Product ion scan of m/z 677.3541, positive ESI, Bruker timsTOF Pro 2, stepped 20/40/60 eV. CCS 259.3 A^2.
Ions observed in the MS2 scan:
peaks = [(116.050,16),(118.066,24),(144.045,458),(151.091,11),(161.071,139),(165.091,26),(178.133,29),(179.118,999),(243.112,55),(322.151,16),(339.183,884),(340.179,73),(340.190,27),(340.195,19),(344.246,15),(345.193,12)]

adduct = [2M+H]+
formula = C19H22N4O2
smiles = CCn1cc(C2OCCCC2NC(=O)c2cccc3[nH]ccc23)cn1
